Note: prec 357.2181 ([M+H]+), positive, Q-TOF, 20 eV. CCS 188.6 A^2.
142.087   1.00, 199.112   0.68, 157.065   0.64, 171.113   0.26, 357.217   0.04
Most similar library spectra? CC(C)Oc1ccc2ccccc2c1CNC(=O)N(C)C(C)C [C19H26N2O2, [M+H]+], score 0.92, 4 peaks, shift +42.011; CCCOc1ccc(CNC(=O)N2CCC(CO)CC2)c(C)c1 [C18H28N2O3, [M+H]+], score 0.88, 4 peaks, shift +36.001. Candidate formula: C21H28N2O3. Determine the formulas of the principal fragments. 199.112 C14H15O+, 171.113 C8H15N2O2+, 157.065 C11H9O+, 142.087 C7H12NO2+. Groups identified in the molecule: methoxy, urea, benzene ring, piperidine. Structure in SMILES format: COC1CCN(C(=O)NCc2c(OC(C)C)ccc3ccccc23)CC1. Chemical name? 4-methoxy-N-{[2-(propan-2-yloxy)naphthalen-1-yl]methyl}piperidine-1-carboxamide.
